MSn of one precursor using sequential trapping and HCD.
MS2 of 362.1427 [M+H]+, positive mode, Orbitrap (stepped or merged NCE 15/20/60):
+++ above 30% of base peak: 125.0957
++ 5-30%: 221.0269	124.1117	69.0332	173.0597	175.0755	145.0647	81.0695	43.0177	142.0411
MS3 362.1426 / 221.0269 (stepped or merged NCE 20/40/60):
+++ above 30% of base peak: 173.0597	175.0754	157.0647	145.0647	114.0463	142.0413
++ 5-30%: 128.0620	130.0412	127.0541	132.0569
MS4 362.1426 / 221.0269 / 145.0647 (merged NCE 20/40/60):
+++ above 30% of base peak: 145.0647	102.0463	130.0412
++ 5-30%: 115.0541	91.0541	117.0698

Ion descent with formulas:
C19H24NO4S+, minus C8H15NO gives C11H9O3S+, minus CO2S gives C10H9O+
{"formula": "C19H23NO4S", "smiles": "COc1ccc(S(=O)(=O)NC2(C)CCOC2C2CC2)c2ccccc12"}
